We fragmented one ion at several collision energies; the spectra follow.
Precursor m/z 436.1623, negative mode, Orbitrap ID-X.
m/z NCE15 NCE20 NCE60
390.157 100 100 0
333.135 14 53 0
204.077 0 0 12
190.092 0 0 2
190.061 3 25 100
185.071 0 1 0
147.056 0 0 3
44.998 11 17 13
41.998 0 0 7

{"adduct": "[M+HCOO]-", "formula": "C21H21N5O3", "smiles": "Cc1cc(C(=O)NCCc2c[nH]c3ccccc23)c2c(=O)n(C)c(=O)n(C)c2n1", "name": "N-[2-(1H-INDOL-3-YL)ETHYL]-1,3,7-TRIMETHYL-2,4-DIOXO-1H,2H,3H,4H-PYRIDO[2,3-D]PYRIMIDINE-5-CARBOXAMIDE"}
